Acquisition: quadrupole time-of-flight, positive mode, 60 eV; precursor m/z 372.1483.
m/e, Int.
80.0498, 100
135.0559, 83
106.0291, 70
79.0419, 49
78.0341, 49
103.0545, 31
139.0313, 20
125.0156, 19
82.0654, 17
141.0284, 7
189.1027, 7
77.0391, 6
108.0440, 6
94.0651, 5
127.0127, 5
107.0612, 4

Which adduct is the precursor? [M+H]+. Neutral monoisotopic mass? 371.1401. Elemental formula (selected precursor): C20H23ClN3O2+. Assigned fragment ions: 135.0559 C7H7N2O+; 106.0291 C6H4NO+; 80.0498 C5H6N+. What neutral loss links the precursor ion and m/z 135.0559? C13H16ClNO. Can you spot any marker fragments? 125.0156 = chlorobenzyl, 77.0391 = phenyl. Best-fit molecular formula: C20H22ClN3O2. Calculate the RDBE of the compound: 11. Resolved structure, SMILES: O=C(CCc1cccc(Cl)c1)NC1CCN(C(=O)c2ccncc2)CC1.
